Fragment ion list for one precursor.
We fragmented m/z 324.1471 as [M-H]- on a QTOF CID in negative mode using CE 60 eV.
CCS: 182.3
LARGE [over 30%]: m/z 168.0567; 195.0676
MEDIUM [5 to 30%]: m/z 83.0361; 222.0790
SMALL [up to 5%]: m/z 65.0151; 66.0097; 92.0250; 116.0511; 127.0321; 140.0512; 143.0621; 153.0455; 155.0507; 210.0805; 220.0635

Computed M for [M-H]-: 324.1471 + 1.0073 = 325.1544
31 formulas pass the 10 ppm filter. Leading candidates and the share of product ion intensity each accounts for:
C17H19N5O2 +1.5 ppm, 100%
C15H24N3O3P -3.5 ppm, 77%
C9H23N7O4S +3.5 ppm, 95%
C16H24ClN3O2 -4.1 ppm, 76%
C17H19N5O2 was retained as the molecular formula: +1.5 ppm, RDBE 11, best fragment agreement.
Peak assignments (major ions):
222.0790 C12H8N5-, loss of C5H10O2
210.0805 C11H8N5-, loss of C6H10O2
195.0676 C11H7N4-, loss of C6H11NO2
Give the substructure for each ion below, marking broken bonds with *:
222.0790 *C(*)Nc1cc(-c2ccccc2)nc2ncnn12
210.0805 *Nc1cc(-c2ccccc2)nc2ncnn12
195.0676 *c1cc(-c2ccccc2)nc2ncnn12
It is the C17H19N5O2 compound drawn as CCC(C)C(Nc1cc(-c2ccccc2)nc2ncnn12)C(=O)O.
